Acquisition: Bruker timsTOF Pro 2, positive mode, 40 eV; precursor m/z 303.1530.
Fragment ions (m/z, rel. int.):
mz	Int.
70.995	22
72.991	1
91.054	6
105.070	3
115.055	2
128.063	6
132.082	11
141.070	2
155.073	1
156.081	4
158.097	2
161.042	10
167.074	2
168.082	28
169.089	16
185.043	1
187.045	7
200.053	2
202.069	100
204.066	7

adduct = [M+H]+
neutral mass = 302.1453
precursor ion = C17H23N2OS+
fragments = 202.069 C12H12NS+; 187.045 C11H9NS+; 91.054 C7H7+
diagnostic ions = 91.054 = benzyl/tropylium
formula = C17H22N2OS
rdbe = 8
groups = secondary amine; benzene ring; thiazole
smiles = n1c(CNC2CCOCC2)csc1CCc1ccccc1
